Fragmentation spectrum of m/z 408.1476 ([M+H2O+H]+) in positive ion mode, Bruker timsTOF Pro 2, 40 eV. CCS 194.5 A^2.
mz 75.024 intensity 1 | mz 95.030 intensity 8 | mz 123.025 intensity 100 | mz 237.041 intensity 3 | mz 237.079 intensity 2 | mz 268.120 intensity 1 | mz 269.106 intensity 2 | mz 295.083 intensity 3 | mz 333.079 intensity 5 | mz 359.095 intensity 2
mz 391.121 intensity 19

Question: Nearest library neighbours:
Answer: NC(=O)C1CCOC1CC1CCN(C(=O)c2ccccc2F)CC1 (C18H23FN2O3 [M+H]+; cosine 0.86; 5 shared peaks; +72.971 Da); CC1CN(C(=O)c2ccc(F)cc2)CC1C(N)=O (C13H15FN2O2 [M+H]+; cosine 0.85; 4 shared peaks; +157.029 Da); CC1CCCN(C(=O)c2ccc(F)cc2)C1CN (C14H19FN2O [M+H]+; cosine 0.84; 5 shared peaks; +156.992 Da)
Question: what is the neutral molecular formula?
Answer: C21H16FN5O2
Question: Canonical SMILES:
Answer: COCCn1c(NC(=O)c2ccc(F)cc2)c(C#N)c2nc3ccccc3nc21
Question: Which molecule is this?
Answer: N-[3-cyano-1-(2-methoxyethyl)-1H-pyrrolo[2,3-b]quinoxalin-2-yl]-4-fluorobenzamide
